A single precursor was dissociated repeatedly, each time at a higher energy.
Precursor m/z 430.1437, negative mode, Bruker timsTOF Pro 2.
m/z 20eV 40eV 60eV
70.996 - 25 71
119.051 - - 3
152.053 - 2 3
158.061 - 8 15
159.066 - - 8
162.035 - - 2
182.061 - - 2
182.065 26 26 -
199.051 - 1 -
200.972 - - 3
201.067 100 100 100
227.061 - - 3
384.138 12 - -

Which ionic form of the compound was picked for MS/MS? [M+HCOO]-. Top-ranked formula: C20H23N3O3S. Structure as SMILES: Cc1nc(C2CCCOC2)sc1C(=O)N1Cc2ccccc2CC1C(N)=O.
